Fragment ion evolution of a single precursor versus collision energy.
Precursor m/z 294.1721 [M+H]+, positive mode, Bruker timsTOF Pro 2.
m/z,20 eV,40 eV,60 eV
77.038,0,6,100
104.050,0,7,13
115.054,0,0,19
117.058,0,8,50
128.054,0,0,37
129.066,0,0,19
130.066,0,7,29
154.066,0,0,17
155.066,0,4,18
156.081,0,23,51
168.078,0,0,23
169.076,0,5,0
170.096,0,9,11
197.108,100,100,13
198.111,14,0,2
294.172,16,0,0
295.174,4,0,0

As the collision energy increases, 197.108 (C13H13N2+) gives way to 77.038 (C6H5+) as the dominant ion.
Write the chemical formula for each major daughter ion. 197.108 C13H13N2+; 154.066 C11H8N+; 104.050 C7H6N+; 77.038 C6H5+. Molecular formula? C17H19N5. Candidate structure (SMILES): Cc1nc(C)n(Cc2nn(-c3ccccc3)c3c2CCC3)n1.
